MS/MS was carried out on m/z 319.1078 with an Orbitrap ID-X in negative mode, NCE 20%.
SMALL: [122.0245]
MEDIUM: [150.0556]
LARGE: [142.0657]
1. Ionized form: [M-H]-
2. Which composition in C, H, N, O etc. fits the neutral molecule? C19H16N2O3
3. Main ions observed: 150.0556 C8H8NO2-; 142.0657 C10H8N-; 122.0245 C6H4NO2-
4. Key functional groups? urea; benzene ring
5. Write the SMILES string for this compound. O=C(Nc1ccc2c(c1)OCCO2)Nc1cccc2ccccc12
